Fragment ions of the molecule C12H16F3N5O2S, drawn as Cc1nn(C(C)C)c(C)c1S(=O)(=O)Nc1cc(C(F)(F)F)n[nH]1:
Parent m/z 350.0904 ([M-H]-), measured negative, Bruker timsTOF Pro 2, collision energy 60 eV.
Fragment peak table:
Abundant, above 30% of base peak: 95.0618 [C5H7N2-], 137.1087 [C8H13N2-] | Less abundant, 5-30%: 94.0547 | Low abundance, below 5%: 100.0004 [C4F2N-], 120.0070 [C4HF3N-], 121.0768 [C7H9N2-], 149.0196
CCS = 174.5
